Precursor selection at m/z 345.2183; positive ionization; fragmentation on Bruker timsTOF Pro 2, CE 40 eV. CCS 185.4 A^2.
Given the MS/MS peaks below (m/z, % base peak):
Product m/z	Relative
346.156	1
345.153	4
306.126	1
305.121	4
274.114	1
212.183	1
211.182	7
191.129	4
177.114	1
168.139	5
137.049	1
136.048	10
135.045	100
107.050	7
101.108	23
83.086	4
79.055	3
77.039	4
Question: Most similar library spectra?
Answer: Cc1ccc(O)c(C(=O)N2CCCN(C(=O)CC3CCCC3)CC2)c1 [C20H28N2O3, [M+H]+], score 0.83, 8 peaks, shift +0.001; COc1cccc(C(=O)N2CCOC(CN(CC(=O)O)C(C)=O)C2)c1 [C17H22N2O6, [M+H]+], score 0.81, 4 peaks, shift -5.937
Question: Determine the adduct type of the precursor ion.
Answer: [M+H]+
Question: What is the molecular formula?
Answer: C20H28N2O3
Question: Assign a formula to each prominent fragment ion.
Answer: 211.182 C12H23N2O+; 168.139 C10H18NO+; 135.045 C8H7O2+; 107.050 C7H7O+; 101.108 C5H13N2+
Question: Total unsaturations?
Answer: 8
Question: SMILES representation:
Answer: Cc1cc(C(=O)N2CCCN(C(=O)CC3CCCC3)CC2)ccc1O
Question: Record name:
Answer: 2-cyclopentyl-1-[4-(4-hydroxy-3-methylbenzoyl)-1,4-diazepan-1-yl]ethan-1-one
